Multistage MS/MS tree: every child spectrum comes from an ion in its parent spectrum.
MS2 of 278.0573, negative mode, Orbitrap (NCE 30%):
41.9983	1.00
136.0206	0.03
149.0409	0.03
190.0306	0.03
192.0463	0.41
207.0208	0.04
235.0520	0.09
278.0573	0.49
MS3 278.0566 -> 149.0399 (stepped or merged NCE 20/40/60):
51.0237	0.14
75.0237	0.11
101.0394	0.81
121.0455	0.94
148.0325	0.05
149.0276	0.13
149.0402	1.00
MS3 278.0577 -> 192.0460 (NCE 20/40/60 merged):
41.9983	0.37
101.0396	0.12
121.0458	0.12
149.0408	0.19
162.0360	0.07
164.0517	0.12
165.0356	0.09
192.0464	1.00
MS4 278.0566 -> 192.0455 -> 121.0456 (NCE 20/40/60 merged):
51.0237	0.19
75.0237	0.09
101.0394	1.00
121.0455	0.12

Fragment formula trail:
C12H9FN3O4- -(C2H2N2O2)-> C10H7FNO2- -(C2HNO2)-> C8H6F-
What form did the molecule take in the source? [M-H]-. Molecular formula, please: C12H10FN3O4. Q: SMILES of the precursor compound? O1c2ccc(F)cc2C2(CC1C(N)=O)NC(=O)NC2=O. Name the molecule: Fidarestat.
